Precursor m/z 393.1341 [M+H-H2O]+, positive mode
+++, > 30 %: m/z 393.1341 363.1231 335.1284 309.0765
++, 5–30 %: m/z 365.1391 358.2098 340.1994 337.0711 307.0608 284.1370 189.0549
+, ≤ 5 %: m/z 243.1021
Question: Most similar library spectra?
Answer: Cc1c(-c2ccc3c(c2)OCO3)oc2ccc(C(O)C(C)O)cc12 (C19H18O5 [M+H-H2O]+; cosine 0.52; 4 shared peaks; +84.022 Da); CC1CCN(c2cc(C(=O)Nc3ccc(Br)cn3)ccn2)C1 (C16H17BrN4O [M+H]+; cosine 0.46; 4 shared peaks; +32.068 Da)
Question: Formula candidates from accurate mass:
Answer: C16H19F5N4O3 (-0.8 ppm), C14H24F2N6O2S2 (+0.9 ppm), C23H22O7 (+2.0 ppm), C12H29F2N4O3PS2 (-3.1 ppm); 91 CHNOPSFCl formulas within 5 ppm
Question: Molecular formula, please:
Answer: C23H22O7
Question: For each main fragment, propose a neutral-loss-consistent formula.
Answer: 365.1391 C22H21O5+, 363.1231 C22H19O5+, 337.0711 C19H13O6+, 335.1284 C21H19O4+, 309.0765 C18H13O5+
Question: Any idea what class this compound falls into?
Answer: Phenylpropanoids and polyketides > Isoflavonoids > Rotenoids
Question: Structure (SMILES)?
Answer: COc1ccc2c(c1CC=C(C)C)OC1COc3cc4c(cc3C1(O)C2=O)OCO4
Question: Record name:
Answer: Usararotenoid C
Question: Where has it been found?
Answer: Millettia usaramensis
Question: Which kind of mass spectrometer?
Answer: Orbitrap ID-X
Question: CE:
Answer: 30% (normalized)
